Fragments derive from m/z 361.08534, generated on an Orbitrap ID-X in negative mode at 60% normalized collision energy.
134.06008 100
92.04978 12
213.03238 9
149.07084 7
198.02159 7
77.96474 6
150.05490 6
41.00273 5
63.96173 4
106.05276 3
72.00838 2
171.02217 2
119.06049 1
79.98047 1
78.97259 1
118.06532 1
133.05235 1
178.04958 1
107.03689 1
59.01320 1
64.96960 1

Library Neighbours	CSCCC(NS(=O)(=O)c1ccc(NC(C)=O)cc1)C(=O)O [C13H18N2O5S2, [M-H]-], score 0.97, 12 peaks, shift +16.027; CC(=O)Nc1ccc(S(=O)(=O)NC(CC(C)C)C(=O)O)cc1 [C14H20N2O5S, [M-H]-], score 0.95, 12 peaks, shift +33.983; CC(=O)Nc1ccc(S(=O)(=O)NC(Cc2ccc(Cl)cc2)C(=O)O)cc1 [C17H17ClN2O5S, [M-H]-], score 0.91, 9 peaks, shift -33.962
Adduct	[M-H]-
Candidate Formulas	C18H11FN6O2 (-0.4 ppm), C13H22F3O4PS (-0.6 ppm), C17H18N2O5S (-2.8 ppm), C9H16F6N2O6 (+3.8 ppm), C14H20Cl2N4O3 (+3.8 ppm); 62 CHNOPSFCl formulas within 5 ppm
Formula	C17H18N2O5S
Smiles	CC(=O)Nc1ccc(S(=O)(=O)NC(Cc2ccccc2)C(=O)O)cc1
